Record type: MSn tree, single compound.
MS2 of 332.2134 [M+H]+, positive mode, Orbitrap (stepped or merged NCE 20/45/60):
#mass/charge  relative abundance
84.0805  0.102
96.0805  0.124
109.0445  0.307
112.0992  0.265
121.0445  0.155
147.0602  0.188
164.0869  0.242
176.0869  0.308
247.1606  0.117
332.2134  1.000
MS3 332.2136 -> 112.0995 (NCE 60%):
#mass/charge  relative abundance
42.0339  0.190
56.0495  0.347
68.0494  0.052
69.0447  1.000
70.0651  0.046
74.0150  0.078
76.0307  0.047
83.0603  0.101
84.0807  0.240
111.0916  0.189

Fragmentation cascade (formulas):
C19H27FN3O+ -(C13H15FNO)-> C6H12N2+
1. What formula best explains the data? C19H26FN3O
2. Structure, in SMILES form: O=C(NC1CC1)C(c1ccc(F)cc1)N1CCC(N2CCCC2)C1
